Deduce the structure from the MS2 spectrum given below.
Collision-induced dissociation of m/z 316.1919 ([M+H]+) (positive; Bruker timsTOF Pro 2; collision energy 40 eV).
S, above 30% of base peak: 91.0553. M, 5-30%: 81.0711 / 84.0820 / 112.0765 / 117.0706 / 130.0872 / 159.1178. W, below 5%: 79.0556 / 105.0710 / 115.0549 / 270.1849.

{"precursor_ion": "C19H26NO3+", "fragments": "159.1178 C12H15+, 130.0872 C6H12NO2+, 117.0706 C9H9+, 112.0765 C6H10NO+, 91.0553 C7H7+, 84.0820 C5H10N+, 81.0711 C6H9+", "formula": "C19H25NO3", "rdbe": "8", "groups": "carboxylic acid, amide, benzene ring, pyrrolidine", "smiles": "CC1(C(=O)O)CCN(C(=O)C2CCC(c3ccccc3)CC2)C1"}
